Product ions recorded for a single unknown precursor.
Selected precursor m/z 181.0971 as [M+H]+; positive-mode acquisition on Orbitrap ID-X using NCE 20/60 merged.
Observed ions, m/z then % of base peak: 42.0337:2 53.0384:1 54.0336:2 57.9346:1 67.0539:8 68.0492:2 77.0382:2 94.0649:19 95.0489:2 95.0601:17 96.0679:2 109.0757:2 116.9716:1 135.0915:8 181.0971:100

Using [M+H]+, the arithmetic 181.0971 - 1.0073 gives 180.0898 Da for M.
There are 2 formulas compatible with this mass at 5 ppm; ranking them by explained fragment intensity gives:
C9H12N2O2 -0.3 ppm, 97%
C4H13ClN6 +4.5 ppm, 3%
In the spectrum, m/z 94.0649 is attributed to C6H8N+ from C9H12N2O2, which C4H13ClN6 cannot reproduce.
Top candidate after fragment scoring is C9H12N2O2 at -0.3 ppm with RDBE 5.
Can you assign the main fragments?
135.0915 C8H11N2+, loss of formic acid (or H2O + CO) (CH2O2)
95.0601 C5H7N2+, loss of C4H6O2
94.0649 C6H8N+, loss of C3H5NO2
67.0539 C5H7+, loss of C4H6N2O2
The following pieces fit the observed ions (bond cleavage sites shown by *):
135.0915 *C1CCn2c(cnc2C)C1
Compound: O=C(O)C1CCn2c(cnc2C)C1; Formula: C9H12N2O2
